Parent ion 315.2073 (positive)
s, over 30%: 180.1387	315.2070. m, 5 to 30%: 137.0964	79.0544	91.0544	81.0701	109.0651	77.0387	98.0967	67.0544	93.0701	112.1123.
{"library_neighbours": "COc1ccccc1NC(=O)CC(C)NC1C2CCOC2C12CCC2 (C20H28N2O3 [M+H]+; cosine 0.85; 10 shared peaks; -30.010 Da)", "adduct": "[M+H]+", "formula": "C19H26N2O2", "diagnostic_ions": "77.0387 = phenyl", "smiles": "CC(CC(=O)Nc1ccccc1)NC1C2CCOC2C12CCC2", "instrument": "Bruker timsTOF Pro 2", "collision_energy": "20/40/60 eV combined", "ccs": "180.4"}
